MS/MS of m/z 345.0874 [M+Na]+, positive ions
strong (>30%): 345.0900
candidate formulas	C15H18N2O4S (-1.7 ppm), C10H21F2O7P (-3.5 ppm), C23H14O2 (-3.7 ppm); 36 CHNOPSFCl formulas within 5 ppm
formula	C15H18N2O4S
instrument	Orbitrap ID-X
collision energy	NCE 30
